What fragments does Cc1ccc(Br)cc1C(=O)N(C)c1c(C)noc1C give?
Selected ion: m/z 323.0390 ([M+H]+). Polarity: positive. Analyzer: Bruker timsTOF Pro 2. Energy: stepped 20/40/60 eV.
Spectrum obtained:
89.0387	24 [C7H5+]
90.0463	54 [C7H6+]
168.9655	55 [C7H6Br+]
196.9603	100 [C8H6BrO+]
323.0386	3 [C14H16BrN2O2+]
Collision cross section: 168.8
